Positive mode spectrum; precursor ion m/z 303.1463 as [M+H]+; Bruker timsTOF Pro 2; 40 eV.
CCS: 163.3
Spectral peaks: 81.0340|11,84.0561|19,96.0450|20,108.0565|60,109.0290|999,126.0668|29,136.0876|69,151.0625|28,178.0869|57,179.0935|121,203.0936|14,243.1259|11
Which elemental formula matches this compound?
C15H18N4O3
Putative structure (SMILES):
C1C(n2ccc(NC(C)=O)n2)CCN1C(=O)c1occc1C
